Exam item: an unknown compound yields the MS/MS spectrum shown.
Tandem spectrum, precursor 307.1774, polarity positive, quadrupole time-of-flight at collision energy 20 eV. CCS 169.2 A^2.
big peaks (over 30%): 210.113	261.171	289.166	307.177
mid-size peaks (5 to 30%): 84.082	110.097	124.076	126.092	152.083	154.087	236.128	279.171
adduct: [M+H]+
neutral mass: 306.1692
fragments: 289.166 C15H21N4O2+, 261.171 C14H21N4O+, 154.087 C8H12NO2+, 152.083 C7H10N3O+, 126.092 C7H12NO+, 124.076 C7H10NO+, 110.097 C7H12N+, 84.082 C5H10N+
formula: C15H22N4O3
rdbe: 7
groups: carboxylic acid; amide; pyrrolidine
smiles: CCc1c(C(=O)N2CCC3(C(=O)O)CCCC23)nnn1CC
name: rac-(3aR,6aS)-1-(1,5-diethyl-1H-1,2,3-triazole-4-carbonyl)-octahydrocyclopenta[b]pyrrole-3a-carboxylic acid
